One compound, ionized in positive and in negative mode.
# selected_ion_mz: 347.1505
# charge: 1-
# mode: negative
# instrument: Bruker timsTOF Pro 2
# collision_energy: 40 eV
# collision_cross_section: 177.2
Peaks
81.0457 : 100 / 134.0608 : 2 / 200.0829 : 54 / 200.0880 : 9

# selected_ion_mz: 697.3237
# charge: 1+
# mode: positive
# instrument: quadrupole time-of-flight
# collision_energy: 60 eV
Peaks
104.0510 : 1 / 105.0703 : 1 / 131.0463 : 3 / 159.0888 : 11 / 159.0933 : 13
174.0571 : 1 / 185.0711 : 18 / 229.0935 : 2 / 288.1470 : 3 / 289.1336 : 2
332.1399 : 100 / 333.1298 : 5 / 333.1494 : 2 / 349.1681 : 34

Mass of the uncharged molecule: 348.1578 from 347.1505 as [M-H]-, 348.1582 from 697.3237 as [2M+H]+.
FORMULA: C20H20N4O2
FRAGMENTS: from the [M-H]- precursor, 200.0829 C11H10N3O-, 81.0457 C4H5N2-
SMILES: Cc1ncc(C(=O)NCCc2cccc(C(N)=O)c2)n1-c1ccccc1
NAME: N-[2-(3-carbamoylphenyl)ethyl]-2-methyl-1-phenyl-1H-imidazole-5-carboxamide
